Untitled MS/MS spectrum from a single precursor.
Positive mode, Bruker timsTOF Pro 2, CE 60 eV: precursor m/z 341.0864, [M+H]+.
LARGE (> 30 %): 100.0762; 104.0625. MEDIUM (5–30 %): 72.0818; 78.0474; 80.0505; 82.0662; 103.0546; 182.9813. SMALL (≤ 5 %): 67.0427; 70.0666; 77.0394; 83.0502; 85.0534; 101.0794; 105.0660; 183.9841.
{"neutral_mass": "340.0786", "precursor_ion": "C15H22BrN2O2+", "fragments": "182.9813 C8H8Br+; 104.0625 C8H8+; 103.0546 C8H7+; 100.0762 C5H10NO+; 82.0662 C5H8N+; 80.0505 C5H6N+; 78.0474 C6H6+; 72.0818 C4H10N+", "formula": "C15H21BrN2O2", "rdbe": "6", "groups": "amide; secondary amine; benzene ring; morpholine; aryl bromide", "smiles": "CC1OCCNC1C(=O)N(C)CCc1ccc(Br)cc1"}
